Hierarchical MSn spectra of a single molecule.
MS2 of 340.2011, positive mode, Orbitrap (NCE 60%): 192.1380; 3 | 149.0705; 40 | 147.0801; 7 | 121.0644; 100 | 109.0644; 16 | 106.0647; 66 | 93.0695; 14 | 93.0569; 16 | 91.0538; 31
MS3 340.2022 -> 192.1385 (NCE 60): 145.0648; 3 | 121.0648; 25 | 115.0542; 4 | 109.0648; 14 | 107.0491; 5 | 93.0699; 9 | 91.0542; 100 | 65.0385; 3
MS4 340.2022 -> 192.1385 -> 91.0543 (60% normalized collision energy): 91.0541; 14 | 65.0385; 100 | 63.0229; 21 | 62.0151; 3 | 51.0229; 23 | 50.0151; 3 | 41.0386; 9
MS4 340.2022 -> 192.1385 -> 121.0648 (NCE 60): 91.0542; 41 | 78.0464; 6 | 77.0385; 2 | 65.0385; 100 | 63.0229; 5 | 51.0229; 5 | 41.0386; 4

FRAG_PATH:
C20H26N3O2+ -(C8H8N2O)-> C12H18NO+ -(C5H11NO)-> C7H7+
C20H26N3O2+ -(C8H8N2O)-> C12H18NO+ -(C4H9N)-> C8H9O+
1. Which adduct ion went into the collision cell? [M+H]+
2. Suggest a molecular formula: C20H25N3O2
3. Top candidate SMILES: COc1ccccc1CC1CCCN1C(=O)NCCc1cccnc1
